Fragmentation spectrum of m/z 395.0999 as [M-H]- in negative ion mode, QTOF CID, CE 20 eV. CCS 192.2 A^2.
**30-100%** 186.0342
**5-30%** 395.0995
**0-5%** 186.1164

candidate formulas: C17H18F2N4O3S (+1.0 ppm), C11H24Cl2F2N6OS (-1.4 ppm), C21H26Cl2OS (-2.4 ppm), C17H23F3O3S2 (+7.8 ppm); 190 CHNOPSFCl formulas within 10 ppm
formula: C17H18F2N4O3S
smiles: c1(F)cc(F)ccc1C1(CNC(=O)Nc2ccc(S(=O)(=O)NC)cn2)CC1
